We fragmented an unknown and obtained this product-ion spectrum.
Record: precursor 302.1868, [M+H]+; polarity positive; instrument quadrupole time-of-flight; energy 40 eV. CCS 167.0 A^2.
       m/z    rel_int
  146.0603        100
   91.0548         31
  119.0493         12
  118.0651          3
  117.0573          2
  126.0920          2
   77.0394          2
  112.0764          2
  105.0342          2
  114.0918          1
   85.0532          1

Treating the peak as [M+H]+ leaves a neutral of 302.1868 - 1.0073 = 301.1795 Da.
Entry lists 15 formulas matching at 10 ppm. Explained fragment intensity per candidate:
C8H25FN7O2P +1.3 ppm, 66%
C17H23N3O2 +1.6 ppm, 100%
C12H24ClN7 +4.5 ppm, 93%
C12H24ClN7 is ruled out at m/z 112.0764, a fragment that C17H23N3O2 explains as C6H10NO+.
Most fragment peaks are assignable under C17H23N3O2, so it is kept (+1.6 ppm, RDBE 8).
Fragment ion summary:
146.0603 C9H8NO+, loss of C8H16N2O
119.0493 C8H7O+, loss of C9H17N3O
91.0548 C7H7+, loss of C10H17N3O2; benzyl/tropylium
Identified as COc1ccc(CNCC2CN(C3CC3)CCO2)cc1C#N (molecular formula C17H23N3O2).
